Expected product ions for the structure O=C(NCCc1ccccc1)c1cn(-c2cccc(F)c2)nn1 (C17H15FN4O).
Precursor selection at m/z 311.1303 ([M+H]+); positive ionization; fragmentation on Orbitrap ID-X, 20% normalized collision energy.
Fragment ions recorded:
162.0349[100]
105.0697[100]
136.0555[48]
255.1296[5]
144.0804[4]
265.1140[3]
148.0756[3]
122.0962[3]
238.1029[3]
